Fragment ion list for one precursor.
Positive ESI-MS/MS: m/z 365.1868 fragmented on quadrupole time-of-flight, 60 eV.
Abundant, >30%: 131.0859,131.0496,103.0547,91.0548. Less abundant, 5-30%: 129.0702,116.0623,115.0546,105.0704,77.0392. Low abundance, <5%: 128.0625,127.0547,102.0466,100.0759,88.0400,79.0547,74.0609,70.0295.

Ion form [M+H]+; neutral M computed as 365.1868 - 1.0073 = 364.1795.
Mass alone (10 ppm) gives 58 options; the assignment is C22H24N2O3, error +2.3 ppm, RDBE 12.
With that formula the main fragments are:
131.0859 C10H11+, loss of C12H14N2O3
131.0496 C9H7O+, loss of C13H18N2O2
129.0702 C10H9+, loss of C12H16N2O3
116.0623 C9H8+, loss of C13H17N2O3
103.0547 C8H7+, loss of C14H18N2O3
91.0548 C7H7+, loss of C15H18N2O3; benzyl/tropylium
77.0392 C6H5+, loss of C16H20N2O3; phenyl
Record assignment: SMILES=O=C(NCc1coc2ccccc12)N1CCOC(CCc2ccccc2)C1; formula=C22H24N2O3
